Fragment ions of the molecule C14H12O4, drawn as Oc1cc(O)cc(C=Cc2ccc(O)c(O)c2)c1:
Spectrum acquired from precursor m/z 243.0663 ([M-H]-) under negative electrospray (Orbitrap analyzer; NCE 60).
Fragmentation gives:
41.0029 191
44.9978 35
130.0423 134
131.0501 166
133.0294 94
135.0451 117
141.0345 56
145.0658 32
158.0374 77
159.0452 999
172.0529 48
173.0609 65
183.0452 34
197.0610 55
201.0557 35
